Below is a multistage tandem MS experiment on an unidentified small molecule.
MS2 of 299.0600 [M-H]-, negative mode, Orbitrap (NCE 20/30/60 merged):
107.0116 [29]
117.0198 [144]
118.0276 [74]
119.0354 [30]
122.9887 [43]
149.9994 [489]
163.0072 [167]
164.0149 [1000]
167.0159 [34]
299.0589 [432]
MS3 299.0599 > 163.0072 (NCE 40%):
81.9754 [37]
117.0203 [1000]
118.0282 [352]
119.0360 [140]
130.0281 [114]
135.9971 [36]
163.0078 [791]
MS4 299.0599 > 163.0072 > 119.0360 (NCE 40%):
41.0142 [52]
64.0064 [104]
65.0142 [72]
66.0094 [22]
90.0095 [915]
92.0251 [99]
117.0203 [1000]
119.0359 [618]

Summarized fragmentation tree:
C14H11N4O2S- -(C8H8O2)-> C6H3N4S- -(CS)-> C5H3N4-
Formula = C14H12N4O2S
Smiles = COc1ccc(C(=O)CSc2ncnc3nc[nH]c23)cc1
